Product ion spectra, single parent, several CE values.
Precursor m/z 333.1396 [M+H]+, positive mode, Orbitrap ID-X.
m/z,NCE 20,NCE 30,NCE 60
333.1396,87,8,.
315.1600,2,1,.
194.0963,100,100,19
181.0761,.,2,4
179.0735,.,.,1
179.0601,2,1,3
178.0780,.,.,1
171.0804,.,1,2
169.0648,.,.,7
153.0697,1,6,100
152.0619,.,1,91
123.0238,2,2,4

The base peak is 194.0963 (C14H12N+) when the collision energy is low and 153.0697 (C12H9+) when it is high.
FRAGMENTS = 194.0963 C14H12N+, 153.0697 C12H9+, 152.0619 C12H8+
FORMULA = C21H17FN2O
SMILES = CC(=NNC(=O)c1cccc(F)c1)c1ccc(-c2ccccc2)cc1
